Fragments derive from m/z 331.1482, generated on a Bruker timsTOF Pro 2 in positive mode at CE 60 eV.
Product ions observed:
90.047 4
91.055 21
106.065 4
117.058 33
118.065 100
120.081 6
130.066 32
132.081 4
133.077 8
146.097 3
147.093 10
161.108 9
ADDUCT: [M+H]+
CANDIDATE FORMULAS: C18H22N2O2S (+2.2 ppm), C10H18F4N6O2 (-5.5 ppm), C13H20F2N6S (-8.8 ppm); 59 CHNOPSFCl formulas within 10 ppm
FORMULA: C18H22N2O2S
FRAGMENTS: 130.066 C9H8N+, 118.065 C8H8N+, 117.058 C8H7N+
RDBE: 9
SMILES: CCc1ccccc1S(=O)(=O)N1CCN(C)Cc2ccccc21
